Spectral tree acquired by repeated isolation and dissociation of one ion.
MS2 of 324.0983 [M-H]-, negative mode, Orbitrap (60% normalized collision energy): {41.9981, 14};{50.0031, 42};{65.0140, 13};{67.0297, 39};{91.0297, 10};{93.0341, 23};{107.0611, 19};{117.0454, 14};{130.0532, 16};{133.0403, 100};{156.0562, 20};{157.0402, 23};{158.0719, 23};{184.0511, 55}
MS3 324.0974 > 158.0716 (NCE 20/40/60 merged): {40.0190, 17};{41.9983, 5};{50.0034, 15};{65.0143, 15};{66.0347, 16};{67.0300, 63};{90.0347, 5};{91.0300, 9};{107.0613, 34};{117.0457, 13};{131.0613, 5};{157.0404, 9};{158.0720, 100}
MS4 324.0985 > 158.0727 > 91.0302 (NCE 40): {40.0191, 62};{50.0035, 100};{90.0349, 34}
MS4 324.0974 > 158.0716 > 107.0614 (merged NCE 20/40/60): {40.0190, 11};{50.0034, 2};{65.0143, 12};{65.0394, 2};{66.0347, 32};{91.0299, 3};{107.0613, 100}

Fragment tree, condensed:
C17H14N3O4- -(C8H6O4)-> C9H8N3- -(C3HN)-> C6H7N2-
- Assigned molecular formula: C17H15N3O4
- Canonical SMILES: Cc1ccc(CC(=O)Nc2cccc(-n3ccc(C(=O)O)n3)c2)o1
